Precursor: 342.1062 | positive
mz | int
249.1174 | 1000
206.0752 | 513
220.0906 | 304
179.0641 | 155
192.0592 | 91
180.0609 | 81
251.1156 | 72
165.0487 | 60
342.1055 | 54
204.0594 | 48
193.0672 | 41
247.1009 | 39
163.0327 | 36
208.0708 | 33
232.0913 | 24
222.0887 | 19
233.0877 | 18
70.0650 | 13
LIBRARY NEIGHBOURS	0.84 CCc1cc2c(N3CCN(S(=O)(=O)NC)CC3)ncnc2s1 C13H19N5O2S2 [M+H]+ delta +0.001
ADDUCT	[M+H]+
NEUTRAL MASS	341.0980
FORMULA	C13H19N5O2S2
PRECURSOR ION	C13H20N5O2S2+
FRAGMENTS	249.1174 C12H17N4S+; 247.1009 C12H15N4S+; 220.0906 C11H14N3S+; 206.0752 C10H12N3S+; 204.0594 C10H10N3S+; 192.0592 C9H10N3S+; 165.0487 C8H9N2S+; 163.0327 C8H7N2S+
SMILES	O=S(=O)(NC)N1CCN(c2nc(C)nc3scc(C)c23)CC1
INSTRUMENT	Bruker timsTOF Pro 2
COLLISION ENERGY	40 eV
CCS	169.0
